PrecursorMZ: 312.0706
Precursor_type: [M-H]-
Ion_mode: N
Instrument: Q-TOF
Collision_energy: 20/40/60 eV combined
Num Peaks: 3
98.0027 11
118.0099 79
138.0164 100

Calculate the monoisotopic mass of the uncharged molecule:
313.0775
What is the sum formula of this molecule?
C15H9F2N5O
Annotated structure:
Cn1[nH]cc2c(=NC(=O)c3c(F)cc(C#N)cc3F)ccnc1-2
